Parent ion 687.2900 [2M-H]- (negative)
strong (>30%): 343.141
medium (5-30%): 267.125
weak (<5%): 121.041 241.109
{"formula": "C17H20N4O4", "fragments": "343.141 C17H19N4O4-; 267.125 C15H15N4O-; 241.109 C13H13N4O-; 121.041 C6H5N2O-", "smiles": "COCCn1cc2c(n1)C(NC(=O)c1cncc(C(=O)O)c1)CCC2", "instrument": "Bruker timsTOF Pro 2", "collision_energy": "20/40/60 eV combined", "ccs": "252.8"}
